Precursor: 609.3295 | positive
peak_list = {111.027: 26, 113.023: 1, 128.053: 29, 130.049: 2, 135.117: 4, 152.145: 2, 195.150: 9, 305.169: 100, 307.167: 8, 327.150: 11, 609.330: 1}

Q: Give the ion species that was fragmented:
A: [2M+H]+
Q: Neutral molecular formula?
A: C17H24N2OS
Q: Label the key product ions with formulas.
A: 305.169 C17H25N2OS+, 128.053 C6H10NS+, 111.027 C6H7S+
Q: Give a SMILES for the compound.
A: O=C(NCCc1cccs1)NC1CC2CC1C1CCCC21
Q: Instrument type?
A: Bruker timsTOF Pro 2
Q: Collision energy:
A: 20/40/60 eV combined
Q: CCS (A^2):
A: 250.9
